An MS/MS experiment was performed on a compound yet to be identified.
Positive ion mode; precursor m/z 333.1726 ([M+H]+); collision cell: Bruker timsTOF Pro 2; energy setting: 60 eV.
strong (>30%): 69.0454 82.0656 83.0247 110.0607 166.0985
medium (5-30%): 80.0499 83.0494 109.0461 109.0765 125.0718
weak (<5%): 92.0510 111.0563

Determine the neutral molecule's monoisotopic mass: 332.1649
Can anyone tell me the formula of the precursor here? C17H22FN4O2+
Label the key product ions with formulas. 109.0461 C7H6F+; 83.0494 C5H7O+; 82.0656 C5H8N+; 80.0499 C5H6N+; 69.0454 C3H5N2+
Deduce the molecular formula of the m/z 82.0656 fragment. C5H8N+
Which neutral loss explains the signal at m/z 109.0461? C10H16N4O2
List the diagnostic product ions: 109.0461 = fluorobenzyl
Which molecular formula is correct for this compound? C17H21FN4O2
What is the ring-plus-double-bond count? 9
Predicted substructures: amide, tertiary amine, benzene ring, pyrrolidine, aryl fluoride
Suggested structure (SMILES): Cc1noc(C2CCN(CC(=O)N(C)Cc3ccccc3F)C2)n1
